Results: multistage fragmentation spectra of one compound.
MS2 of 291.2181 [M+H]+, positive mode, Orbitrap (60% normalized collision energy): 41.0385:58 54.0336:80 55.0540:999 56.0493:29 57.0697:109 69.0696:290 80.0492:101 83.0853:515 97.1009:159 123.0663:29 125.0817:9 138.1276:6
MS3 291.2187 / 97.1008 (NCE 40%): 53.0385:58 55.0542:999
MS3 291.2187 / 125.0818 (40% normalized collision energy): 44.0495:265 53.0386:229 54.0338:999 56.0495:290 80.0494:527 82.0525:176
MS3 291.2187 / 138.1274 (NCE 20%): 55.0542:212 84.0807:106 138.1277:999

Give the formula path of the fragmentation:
C16H27N4O+, minus C9H14N4O gives C7H13+
C16H27N4O+, minus C11H18O gives C5H9N4+
C16H27N4O+, minus C7H11N3O gives C9H16N+
formula: C16H26N4O
smiles: CCC(C(=O)N1CCn2nncc2C1)C1CCC(C)CC1
name: 2-(4-methylcyclohexyl)-1-{4H,5H,6H,7H-[1,2,3]triazolo[1,5-a]pyrazin-5-yl}butan-1-one
